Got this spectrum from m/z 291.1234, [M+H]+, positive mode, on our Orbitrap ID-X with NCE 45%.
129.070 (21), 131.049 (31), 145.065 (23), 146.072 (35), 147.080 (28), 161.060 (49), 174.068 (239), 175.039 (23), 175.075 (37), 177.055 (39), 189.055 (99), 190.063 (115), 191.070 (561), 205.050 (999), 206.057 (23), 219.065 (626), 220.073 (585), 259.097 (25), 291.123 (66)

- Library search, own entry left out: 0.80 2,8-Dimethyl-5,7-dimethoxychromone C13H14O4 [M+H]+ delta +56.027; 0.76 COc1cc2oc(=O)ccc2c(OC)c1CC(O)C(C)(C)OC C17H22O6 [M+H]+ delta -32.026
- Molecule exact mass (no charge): 290.1154
- Which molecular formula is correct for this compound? C16H18O5
- Deduce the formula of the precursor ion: C16H19O5+
- Peak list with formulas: 220.073 C12H12O4+; 219.065 C12H11O4+; 205.050 C11H9O4+
- Which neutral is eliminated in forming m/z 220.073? C4H7O
- Double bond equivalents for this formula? 8
- Assigned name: (-)-Toddanol
- Predicted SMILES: C=C(C)C(O)Cc1c(OC)cc2oc(=O)ccc2c1OC
- Primary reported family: Rutaceae
